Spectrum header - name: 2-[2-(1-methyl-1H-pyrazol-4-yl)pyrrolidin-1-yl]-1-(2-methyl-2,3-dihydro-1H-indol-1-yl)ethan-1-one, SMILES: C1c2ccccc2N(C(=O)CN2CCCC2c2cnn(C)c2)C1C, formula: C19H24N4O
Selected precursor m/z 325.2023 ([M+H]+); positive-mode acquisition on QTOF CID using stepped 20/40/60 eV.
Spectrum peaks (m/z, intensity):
+++ (> 30 %): 325.202 / 243.150 / 164.119 / 135.092 / 95.061. ++ (5–30 %): 134.097 / 133.076 / 94.065 / 82.065.
CCS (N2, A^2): 178.8
